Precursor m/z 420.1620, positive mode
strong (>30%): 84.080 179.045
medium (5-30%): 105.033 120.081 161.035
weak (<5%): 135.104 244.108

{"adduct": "[M]+", "neutral_mass": "420.1620", "formula": "C23H24N4O2S", "groups": "amide, methoxy, aniline nitrogen, thioether, benzene ring, piperazine", "smiles": "COc1ccccc1-c1ccc(SCC(=O)N2CCN(c3ccccc3)CC2)nn1", "instrument": "Orbitrap ID-X", "collision_energy": "60% (normalized)"}
